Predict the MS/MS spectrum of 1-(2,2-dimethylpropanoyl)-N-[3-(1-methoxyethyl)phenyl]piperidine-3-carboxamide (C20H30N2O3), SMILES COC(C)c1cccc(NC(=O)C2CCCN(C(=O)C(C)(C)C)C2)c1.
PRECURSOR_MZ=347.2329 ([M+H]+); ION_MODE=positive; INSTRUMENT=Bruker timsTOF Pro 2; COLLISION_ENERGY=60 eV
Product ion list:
77.0386 0.30, 78.0337 0.23, 81.0450 0.13, 84.0810 0.74, 91.0549 0.21, 92.0496 0.12, 94.0655 0.15, 104.0499 0.23, 112.0766 0.10, 118.0661 0.09, 120.0814 1.00, 131.0610 0.22, 148.0759 0.43, 176.0825 0.17, 187.1234 0.09, 211.1244 0.10
